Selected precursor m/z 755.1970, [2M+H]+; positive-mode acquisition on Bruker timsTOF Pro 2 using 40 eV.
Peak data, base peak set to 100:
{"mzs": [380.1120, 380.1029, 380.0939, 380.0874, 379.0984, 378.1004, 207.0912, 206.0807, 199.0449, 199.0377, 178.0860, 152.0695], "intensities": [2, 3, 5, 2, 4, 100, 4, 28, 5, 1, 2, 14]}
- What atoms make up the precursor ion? C36H39N2O12S2+
- What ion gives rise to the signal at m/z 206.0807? C11H12NO3+
- Write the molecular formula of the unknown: C18H19NO6S
- Deduced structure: c1cc(OC(C)C(=O)Nc2ccc3c(c2)OCCO3)ccc1S(C)(=O)=O
